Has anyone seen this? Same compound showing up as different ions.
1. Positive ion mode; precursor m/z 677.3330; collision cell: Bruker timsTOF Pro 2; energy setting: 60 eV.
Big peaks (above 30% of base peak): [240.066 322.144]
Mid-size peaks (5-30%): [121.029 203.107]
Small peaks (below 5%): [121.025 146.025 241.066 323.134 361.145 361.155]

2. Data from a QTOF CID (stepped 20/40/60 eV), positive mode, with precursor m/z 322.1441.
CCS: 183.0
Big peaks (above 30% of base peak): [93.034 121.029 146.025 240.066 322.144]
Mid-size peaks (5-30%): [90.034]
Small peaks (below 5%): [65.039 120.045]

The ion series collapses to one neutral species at 338.1629 from 677.3330 as [2M+H]+; 338.1634 from 322.1441 as [M+H-NH3]+.
- Formula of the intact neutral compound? C20H22N2O3
- Major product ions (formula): from the [2M+H]+ precursor, 322.144 C20H20NO3+; 240.066 C14H10NO3+; 203.107 C13H15O2+; 146.025 C8H4NO2+; 121.029 C7H5O2+
- Structure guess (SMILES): NC(=O)c1ccccc1NC(=O)c1cccc(OC2CCCCC2)c1
